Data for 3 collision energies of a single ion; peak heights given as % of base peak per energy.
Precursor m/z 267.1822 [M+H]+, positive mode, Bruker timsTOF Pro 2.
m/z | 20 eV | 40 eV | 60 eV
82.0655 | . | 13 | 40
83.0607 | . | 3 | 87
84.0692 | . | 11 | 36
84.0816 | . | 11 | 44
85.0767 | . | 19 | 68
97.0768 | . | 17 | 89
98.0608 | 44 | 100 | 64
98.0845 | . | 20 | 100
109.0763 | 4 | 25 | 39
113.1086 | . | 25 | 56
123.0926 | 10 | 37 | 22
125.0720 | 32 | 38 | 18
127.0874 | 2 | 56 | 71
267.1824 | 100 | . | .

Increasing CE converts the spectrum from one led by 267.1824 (C13H23N4O2+) to one led by 98.0845 (C5H10N2+).
formula	C13H22N4O2
smiles	Cc1nn(C)c(C)c1OCC(=O)N1CCNCC1C
